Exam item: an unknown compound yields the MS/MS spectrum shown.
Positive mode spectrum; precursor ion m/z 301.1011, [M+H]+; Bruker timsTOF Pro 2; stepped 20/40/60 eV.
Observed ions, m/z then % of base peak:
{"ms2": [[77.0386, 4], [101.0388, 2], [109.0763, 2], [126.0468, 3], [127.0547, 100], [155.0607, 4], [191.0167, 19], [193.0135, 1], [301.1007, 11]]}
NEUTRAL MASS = 300.0932
PRECURSOR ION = C16H17N2O2S+
FRAGMENTS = 191.0167 C10H7O2S+; 127.0547 C10H7+; 77.0386 C6H5+
DIAGNOSTIC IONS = 77.0386 = phenyl
FORMULA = C16H16N2O2S
RDBE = 10
GROUPS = benzene ring; pyrazole
SMILES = Cc1nn(S(=O)(=O)c2ccc3ccccc3c2)c(C)c1C
